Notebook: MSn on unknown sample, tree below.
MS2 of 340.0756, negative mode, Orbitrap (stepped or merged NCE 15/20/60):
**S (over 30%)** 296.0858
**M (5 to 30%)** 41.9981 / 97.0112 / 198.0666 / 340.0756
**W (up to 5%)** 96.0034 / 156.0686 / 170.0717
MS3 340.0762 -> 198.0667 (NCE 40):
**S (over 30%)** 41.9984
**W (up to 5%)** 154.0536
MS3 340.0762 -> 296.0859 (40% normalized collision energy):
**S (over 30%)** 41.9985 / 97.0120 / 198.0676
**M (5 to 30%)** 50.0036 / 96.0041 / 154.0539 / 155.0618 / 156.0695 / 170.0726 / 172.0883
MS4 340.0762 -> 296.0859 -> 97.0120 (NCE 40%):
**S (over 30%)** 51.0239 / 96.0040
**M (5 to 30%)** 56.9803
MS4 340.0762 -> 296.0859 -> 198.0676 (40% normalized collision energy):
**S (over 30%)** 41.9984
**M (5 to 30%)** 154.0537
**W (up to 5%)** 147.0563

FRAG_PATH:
C17H14N3O3S- -(C6H6O2S)-> C11H8N3O-
C17H14N3O3S- -(CO2)-> C16H14N3OS- -(C11H9N3O)-> C5H5S-
C17H14N3O3S- -(CO2)-> C16H14N3OS- -(C5H6S)-> C11H8N3O-
adduct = [M-H]-
formula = C17H15N3O3S
smiles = O=C(Cc1cccs1)NCc1cccc(-n2ccc(C(=O)O)n2)c1
